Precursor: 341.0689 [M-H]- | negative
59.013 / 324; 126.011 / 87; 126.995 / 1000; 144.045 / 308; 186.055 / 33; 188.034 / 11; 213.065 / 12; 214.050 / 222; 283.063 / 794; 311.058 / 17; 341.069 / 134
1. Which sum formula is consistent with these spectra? C18H15ClN2O3
2. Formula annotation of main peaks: 214.050 C12H8NO3-, 186.055 C11H8NO2-, 144.045 C9H6NO-, 126.995 C6H4ClO-, 59.013 C2H3O2-
3. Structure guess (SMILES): O=C(COc1ccc(Cl)cc1)NCc1cncc(-c2ccco2)c1
4. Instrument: Orbitrap ID-X
5. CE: stepped or merged NCE 20/30/60
